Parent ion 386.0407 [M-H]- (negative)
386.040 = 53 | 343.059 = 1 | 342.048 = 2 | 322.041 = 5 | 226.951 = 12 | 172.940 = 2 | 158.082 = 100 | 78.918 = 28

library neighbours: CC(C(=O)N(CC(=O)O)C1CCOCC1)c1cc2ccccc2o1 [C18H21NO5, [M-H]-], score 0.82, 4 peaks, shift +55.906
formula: C16H19BrFNO4
precursor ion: C16H18BrFNO4-
rdbe: 7
smiles: O=C(O)CN(C(=O)CCc1ccc(Br)cc1F)C1CCOCC1
instrument: Bruker timsTOF Pro 2
collision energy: stepped 20/40/60 eV
ccs: 260.7
